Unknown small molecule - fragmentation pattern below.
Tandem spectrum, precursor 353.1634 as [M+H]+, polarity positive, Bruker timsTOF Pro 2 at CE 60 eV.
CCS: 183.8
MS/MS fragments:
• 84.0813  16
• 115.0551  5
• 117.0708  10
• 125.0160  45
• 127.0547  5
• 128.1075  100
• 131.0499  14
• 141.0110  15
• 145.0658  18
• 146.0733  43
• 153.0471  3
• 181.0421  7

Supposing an [M+H]+ ion, M works out to 353.1634 - 1.0073 = 352.1561 Da.
Exam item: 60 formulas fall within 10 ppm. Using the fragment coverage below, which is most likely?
C18H25ClN2O3 +2.1 ppm, 100%
C17H25N2O4P +2.6 ppm, 100%
C16H21FN4O4 +4.1 ppm, 100%
C16H22ClFN6 -4.9 ppm, 100%
Both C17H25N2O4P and C18H25ClN2O3 rationalize the MS/MS pattern to the same extent, and the correct formula is C18H25ClN2O3 (+2.1 ppm, RDBE 7).
Product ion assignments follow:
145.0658 C10H9O+, loss of C8H17ClN2O2
141.0110 C7H6ClO+, loss of C11H20N2O2
128.1075 C7H14NO+, loss of C11H12ClNO2
125.0160 C7H6Cl+, loss of C11H20N2O3; chlorobenzyl
84.0813 C5H10N+, loss of C13H16ClNO3
Answer: C18H25ClN2O3, CC(C)(C(=O)NC1CCCOc2cc(Cl)ccc21)N1CCOCC1
